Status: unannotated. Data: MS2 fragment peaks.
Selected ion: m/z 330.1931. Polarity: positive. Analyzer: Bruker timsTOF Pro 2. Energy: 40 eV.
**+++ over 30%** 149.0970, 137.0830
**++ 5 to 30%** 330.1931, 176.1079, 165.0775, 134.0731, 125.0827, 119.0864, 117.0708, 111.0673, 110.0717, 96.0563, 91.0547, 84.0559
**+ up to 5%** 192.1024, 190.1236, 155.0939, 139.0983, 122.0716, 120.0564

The [M+H]+ assignment implies a neutral mass of 330.1931 - 1.0073 = 329.1858 Da.
Elemental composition C17H23N5O2 (+2.0 ppm, RDBE 9), picked from 26 formulas within 10 ppm.
What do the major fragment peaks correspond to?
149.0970 C10H13O+, loss of C7H11N5O
137.0830 C6H9N4+, loss of C11H15NO2
119.0864 C9H11+, loss of C8H13N5O2
111.0673 C4H7N4+, loss of C13H17NO2
110.0717 C5H8N3+, loss of C12H16N2O2
96.0563 C4H6N3+, loss of C13H18N2O2
84.0559 C3H6N3+, loss of C14H18N2O2
Formula C17H23N5O2 - structure c12nnc(C)n1CC(C(=O)NCCc1ccc(C)c(OC)c1)NC2.
